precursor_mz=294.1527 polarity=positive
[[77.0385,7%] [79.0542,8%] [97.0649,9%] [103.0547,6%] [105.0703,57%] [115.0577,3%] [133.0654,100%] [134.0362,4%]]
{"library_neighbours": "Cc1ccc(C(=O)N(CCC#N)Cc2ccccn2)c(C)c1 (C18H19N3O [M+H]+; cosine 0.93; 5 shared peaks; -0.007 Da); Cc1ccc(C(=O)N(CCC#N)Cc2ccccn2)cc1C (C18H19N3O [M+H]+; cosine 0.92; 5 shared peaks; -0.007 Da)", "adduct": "[M+H]+", "candidate_formulas": "C16H23NO2S (+1.6 ppm), C9H20FN7OS (+6.9 ppm), C16H20FNO3 (+9.2 ppm); 16 CHNOPSFCl formulas within 10 ppm", "formula": "C16H23NO2S", "fragments": "133.0654 C9H9O+; 105.0703 C8H9+; 103.0547 C8H7+; 97.0649 C6H9O+; 79.0542 C6H7+; 77.0385 C6H5+", "diagnostic_ions": "77.0385 = phenyl", "smiles": "CSC1(CNC(=O)c2ccc(C)cc2C)CCOCC1", "instrument": "Bruker timsTOF Pro 2", "collision_energy": "40 eV", "ccs": "170.9"}
